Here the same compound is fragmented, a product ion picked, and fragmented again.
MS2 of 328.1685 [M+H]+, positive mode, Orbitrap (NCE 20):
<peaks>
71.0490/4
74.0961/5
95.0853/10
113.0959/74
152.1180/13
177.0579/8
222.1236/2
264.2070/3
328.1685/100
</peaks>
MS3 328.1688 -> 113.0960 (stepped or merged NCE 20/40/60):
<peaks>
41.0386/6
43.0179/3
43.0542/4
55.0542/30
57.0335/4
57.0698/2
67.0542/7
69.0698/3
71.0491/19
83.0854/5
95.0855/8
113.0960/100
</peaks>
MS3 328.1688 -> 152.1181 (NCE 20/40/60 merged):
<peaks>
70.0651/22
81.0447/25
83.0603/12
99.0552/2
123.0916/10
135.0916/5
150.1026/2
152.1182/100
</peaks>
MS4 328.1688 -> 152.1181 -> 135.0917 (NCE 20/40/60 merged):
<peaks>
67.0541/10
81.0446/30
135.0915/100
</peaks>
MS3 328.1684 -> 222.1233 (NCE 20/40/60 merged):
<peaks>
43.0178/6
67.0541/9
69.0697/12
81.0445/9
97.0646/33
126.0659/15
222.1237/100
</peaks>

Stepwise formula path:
C15H26N3O3S+ -(C8H13N3O2S)-> C7H13O+
C15H26N3O3S+ -(C7H12O3S)-> C8H14N3+ -(H3N)-> C8H11N2+
{"formula": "C15H25N3O3S", "smiles": "O=S(=O)(CCC1CCCOC1)N1CCCC(c2ccn[nH]2)C1"}
